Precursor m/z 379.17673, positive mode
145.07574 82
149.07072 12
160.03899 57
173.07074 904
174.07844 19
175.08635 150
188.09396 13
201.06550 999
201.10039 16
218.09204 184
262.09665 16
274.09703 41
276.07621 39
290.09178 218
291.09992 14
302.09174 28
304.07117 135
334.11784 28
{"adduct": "[M+H]+", "candidate_formulas": "C21H22N4O3 (+0.7 ppm), C19H24F2N4S (+1.3 ppm), C18H23FN4O4 (-2.3 ppm), C18H28F2O4S (+4.8 ppm); 45 CHNOPSFCl formulas within 5 ppm", "formula": "C21H22N4O3", "fragments": "274.09703 C17H12N3O+, 218.09204 C11H12N3O2+, 201.06550 C11H9N2O2+, 173.07074 C10H9N2O+, 145.07574 C9H9N2+", "name": "Finerenone", "smiles": "C1(c2ccc(C#N)cc2OC)C(C(N)=O)=C(C)Nc2c(C)cnc(OCC)c21", "instrument": "Orbitrap ID-X", "collision_energy": "60% (normalized)"}
